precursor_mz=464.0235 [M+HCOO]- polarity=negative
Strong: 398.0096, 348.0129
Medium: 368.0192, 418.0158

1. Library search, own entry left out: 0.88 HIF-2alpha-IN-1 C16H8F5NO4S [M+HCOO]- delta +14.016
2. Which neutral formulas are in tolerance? C10H19ClN5O5PS2 (-0.2 ppm), C17H10F5NO4S (+0.5 ppm), C12H8F3N7O5S (-1.6 ppm), C13H12F2N5O5PS (-2.8 ppm); 128 CHNOPSFCl formulas within 5 ppm
3. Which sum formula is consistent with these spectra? C17H10F5NO4S
4. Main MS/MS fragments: 418.0158 C17H9F5NO4S-
5. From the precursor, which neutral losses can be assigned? CH2O2 (formic acid from the adduct) to 418.0158
6. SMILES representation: O=S(=O)(c1ccc(Oc2cc(F)cc(C#N)c2)c2c1C(O)C(F)(F)C2)C(F)F
7. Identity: (Rac)-PT2399
8. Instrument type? Orbitrap ID-X
9. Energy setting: NCE 15
